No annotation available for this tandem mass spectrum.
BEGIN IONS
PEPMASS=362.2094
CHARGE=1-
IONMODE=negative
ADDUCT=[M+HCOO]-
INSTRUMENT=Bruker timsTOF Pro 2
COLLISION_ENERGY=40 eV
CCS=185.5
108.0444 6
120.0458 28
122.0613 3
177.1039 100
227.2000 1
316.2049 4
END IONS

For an [M+HCOO]- ion, the uncharged species has mass 362.2094 - 44.9982 = 317.2112 Da.
Within 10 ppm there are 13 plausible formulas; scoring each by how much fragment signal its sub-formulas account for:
C11H27N9S +0.6 ppm, 100%
C18H27N3O2 +2.7 ppm, 100%
C13H25F2N7 -8.7 ppm, 100%
Coverage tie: C18H27N3O2 and C11H27N9S. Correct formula C18H27N3O2, mass error +2.7 ppm, RDBE 7.
Main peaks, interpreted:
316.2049 C18H26N3O2-, loss of formic acid from the adduct (CH2O2)
177.1039 C10H13N2O-, loss of C9H15NO3
120.0458 C7H6NO-, loss of C12H22N2O3
108.0444 C6H6NO-, loss of C13H22N2O3
The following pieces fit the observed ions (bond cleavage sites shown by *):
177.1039 *N1CCN(c2cccc(O)c2)CC1
108.0444 *N(*)c1cccc(O)c1
On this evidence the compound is N-(2,2-dimethylcyclopentyl)-4-(3-hydroxyphenyl)piperazine-1-carboxamide (C18H27N3O2), SMILES CC1(C)CCCC1NC(=O)N1CCN(c2cccc(O)c2)CC1.
